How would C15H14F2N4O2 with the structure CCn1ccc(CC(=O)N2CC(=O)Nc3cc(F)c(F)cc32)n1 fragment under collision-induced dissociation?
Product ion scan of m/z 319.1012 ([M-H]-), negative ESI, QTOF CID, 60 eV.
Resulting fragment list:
100.006;4
113.015;18
133.021;13
138.016;8
153.028;100
168.014;16
169.022;5
181.022;73
